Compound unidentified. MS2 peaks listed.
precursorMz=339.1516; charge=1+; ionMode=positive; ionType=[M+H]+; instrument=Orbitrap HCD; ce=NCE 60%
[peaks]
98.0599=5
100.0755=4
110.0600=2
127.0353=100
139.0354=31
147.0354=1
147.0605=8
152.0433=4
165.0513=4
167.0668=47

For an [M+H]+ ion, the uncharged species has mass 339.1516 - 1.0073 = 338.1443 Da.
There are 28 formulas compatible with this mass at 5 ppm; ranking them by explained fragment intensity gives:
C17H20F2N2O3 +0.4 ppm, 100%
C12H26N4O3S2 -0.9 ppm, 96%
C11H22N4O8 +1.7 ppm, 95%
C10H20F2N8OS -1.7 ppm, 94%
C10H17F3N8O2 +4.9 ppm, 94%
Second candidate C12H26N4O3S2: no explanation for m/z 147.0605. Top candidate C17H20F2N2O3: C10H8F+.
Top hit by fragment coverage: C17H20F2N2O3 [+0.4 ppm, RDBE 8]
Given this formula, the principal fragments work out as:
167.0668 C10H9F2+, loss of C7H12N2O3
147.0605 C10H8F+, loss of C7H13FN2O3
139.0354 C8H5F2+, loss of C9H16N2O3
127.0353 C7H5F2+, loss of C10H16N2O3
98.0599 C5H8NO+, loss of C12H13F2NO2
Fragments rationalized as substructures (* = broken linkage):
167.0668 *C1(c2ccc(F)cc2F)CCC1
98.0599 *N1CCC(*)(O)CC1
Solution: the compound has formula C17H20F2N2O3 and SMILES NC(=O)C1(O)CCN(C(=O)C2(c3ccc(F)cc3F)CCC2)CC1.
